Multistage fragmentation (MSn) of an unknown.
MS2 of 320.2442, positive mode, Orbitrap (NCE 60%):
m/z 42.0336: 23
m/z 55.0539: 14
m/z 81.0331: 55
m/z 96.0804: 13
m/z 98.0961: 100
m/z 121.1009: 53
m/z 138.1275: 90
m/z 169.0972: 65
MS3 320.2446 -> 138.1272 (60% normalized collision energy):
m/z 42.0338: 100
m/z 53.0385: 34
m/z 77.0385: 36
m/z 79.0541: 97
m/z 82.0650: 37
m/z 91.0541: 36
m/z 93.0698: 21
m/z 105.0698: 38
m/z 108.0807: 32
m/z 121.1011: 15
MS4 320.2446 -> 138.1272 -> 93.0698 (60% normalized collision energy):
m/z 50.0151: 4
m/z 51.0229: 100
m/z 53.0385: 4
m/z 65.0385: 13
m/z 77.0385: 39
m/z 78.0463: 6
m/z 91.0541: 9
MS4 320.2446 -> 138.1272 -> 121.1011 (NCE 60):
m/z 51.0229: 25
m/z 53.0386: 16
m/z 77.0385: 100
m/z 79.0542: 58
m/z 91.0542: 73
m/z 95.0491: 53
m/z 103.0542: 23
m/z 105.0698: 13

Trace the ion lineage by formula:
C17H30N5O+ -(C8H14N4O)-> C9H16N+ -(C2H7N)-> C7H9+
C17H30N5O+ -(C8H14N4O)-> C9H16N+ -(H3N)-> C9H13+
{"adduct": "[M+H]+", "formula": "C17H29N5O", "smiles": "CC1(C)CC(=NNC(=O)c2cc(C(C)(C)C)[nH]n2)CC(C)(C)N1", "name": "3-tert-butyl-N'-(2,2,6,6-tetramethyl-4-piperidinylidene)-1H-pyrazole-5-carbohydrazide"}
